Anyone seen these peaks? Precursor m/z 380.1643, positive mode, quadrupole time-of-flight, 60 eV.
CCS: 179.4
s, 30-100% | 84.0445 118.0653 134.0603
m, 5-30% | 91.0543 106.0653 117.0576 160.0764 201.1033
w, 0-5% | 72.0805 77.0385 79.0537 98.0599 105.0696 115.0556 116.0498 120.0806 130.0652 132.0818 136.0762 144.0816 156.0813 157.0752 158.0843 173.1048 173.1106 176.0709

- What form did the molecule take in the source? [M+H]+
- Formula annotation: C18H25N3O4S
- Label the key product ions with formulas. 160.0764 C10H10NO+, 134.0603 C8H8NO+, 118.0653 C8H8N+, 117.0576 C8H7N+, 84.0445 C4H6NO+
- Annotated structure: CCN(CC)S(=O)(=O)c1ccc2c(c1)CCN2C(=O)CC1CCC(=O)N1
